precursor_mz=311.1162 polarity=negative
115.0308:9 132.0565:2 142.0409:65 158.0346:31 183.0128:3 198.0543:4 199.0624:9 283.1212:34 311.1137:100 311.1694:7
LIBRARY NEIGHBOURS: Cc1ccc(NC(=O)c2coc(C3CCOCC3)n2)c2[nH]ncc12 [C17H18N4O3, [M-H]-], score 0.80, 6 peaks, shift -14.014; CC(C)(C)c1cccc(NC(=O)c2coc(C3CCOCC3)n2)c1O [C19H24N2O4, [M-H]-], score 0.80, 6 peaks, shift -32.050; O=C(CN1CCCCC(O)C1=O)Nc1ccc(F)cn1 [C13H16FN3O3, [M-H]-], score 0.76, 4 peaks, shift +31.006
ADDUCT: [M-H]-
CANDIDATE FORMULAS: C16H16N4O3 (+4.0 ppm), C12H22ClFN2O4 (-5.6 ppm), C11H16F4N4O2 (+8.1 ppm); 41 CHNOPSFCl formulas within 10 ppm
FORMULA: C16H16N4O3
PRECURSOR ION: C16H15N4O3-
FRAGMENTS: 283.1212 C15H15N4O2-, 199.0624 C10H7N4O-, 142.0409 C8H4N3-
GROUPS: amide, benzene ring, imidazole
SMILES: O=C(Nc1cccc2[nH]cnc12)c1coc(C2CCOCC2)n1
INSTRUMENT: Bruker timsTOF Pro 2
COLLISION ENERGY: 20/40/60 eV combined
CCS: 201.8
